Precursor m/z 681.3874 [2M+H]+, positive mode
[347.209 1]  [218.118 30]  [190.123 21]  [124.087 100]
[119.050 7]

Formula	C19H24N4O2
Smiles	Cc1ccccc1C(=O)NC(C(=O)N1CCc2[nH]ncc2C1)C(C)C
Instrument	Bruker timsTOF Pro 2
Collision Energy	40 eV
Ccs	255.8
